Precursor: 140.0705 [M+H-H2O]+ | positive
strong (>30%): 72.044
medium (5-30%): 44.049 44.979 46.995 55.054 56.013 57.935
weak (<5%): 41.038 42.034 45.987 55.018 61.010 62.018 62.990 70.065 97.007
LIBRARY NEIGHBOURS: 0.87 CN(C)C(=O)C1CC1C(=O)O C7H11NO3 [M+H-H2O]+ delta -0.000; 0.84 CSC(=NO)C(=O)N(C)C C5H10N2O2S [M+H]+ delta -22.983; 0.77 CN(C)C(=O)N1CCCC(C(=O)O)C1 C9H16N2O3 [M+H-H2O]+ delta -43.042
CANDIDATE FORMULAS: C7H11NO3 (-0.7 ppm)
FORMULA: C7H11NO3
FRAGMENTS: 72.044 C3H6NO+; 56.013 C2H2NO+; 55.054 C4H7+; 44.049 C2H6N+; 42.034 C2H4N+
RDBE: 3
INSTRUMENT: Orbitrap ID-X
COLLISION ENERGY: NCE 60%
